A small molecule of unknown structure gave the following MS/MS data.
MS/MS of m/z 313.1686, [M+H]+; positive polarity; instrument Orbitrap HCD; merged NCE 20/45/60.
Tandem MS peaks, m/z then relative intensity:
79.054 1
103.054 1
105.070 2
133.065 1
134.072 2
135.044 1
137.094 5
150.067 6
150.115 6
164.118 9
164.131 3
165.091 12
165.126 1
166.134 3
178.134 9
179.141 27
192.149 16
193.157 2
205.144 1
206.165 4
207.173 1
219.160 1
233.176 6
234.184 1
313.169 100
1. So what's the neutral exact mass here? 312.1620
2. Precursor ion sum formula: C14H25N4O2S+
3. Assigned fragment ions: 192.149 C11H18N3+; 179.141 C10H17N3+; 164.118 C9H14N3+
4. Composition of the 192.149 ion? C11H18N3+
5. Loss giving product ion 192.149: C3H7NO2S
6. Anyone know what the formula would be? C14H24N4O2S
7. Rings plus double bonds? 5
8. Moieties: sulfonamide, piperazine, pyrimidine
9. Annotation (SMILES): Cc1nc(N2CCN(S(C)(=O)=O)CC2)cc(C(C)(C)C)n1
